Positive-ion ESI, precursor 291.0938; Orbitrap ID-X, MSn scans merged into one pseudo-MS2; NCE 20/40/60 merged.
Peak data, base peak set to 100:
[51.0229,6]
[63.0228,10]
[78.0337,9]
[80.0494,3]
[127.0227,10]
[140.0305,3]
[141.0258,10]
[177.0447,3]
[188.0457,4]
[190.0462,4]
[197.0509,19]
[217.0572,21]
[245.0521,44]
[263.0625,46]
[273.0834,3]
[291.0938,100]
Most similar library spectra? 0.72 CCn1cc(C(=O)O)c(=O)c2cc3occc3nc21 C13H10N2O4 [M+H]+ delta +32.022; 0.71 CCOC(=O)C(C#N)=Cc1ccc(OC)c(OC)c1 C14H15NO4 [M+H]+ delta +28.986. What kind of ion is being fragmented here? [M+H]+. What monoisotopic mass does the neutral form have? 290.0867. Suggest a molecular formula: C15H12F2N2O2. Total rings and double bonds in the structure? 10. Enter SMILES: O=C(O)c1nn(-c2ccc(F)cc2F)c2c1C1CCC2C1.
